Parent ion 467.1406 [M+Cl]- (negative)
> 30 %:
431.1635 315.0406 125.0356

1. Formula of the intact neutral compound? C23H21FN6O2
2. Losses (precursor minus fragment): ClH (hydrogen chloride) to 431.1635
3. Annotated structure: Cc1cccc(NC(=O)C2CCCN(c3ncnc4onc(-c5ccc(F)cc5)c34)C2)n1
4. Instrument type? Orbitrap ID-X
5. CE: NCE 20
